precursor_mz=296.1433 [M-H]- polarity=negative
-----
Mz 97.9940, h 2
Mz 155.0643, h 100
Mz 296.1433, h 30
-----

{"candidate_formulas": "C13H25ClFNO3 (-0.4 ppm), C9H24ClN7S (+1.1 ppm), C14H23N3O2S (-1.8 ppm), C11H21F2N3O4 (+1.9 ppm), C14H20F5N (-3.4 ppm); 10 CHNOPSFCl formulas within 5 ppm", "formula": "C14H23N3O2S", "precursor_ion": "C14H22N3O2S-", "fragments": "155.0643 C7H11N2S-", "smiles": "CC(C)(C)c1cnc(NC(=O)NC2CC(O)C2(C)C)s1", "instrument": "Orbitrap ID-X", "collision_energy": "20% (normalized)"}
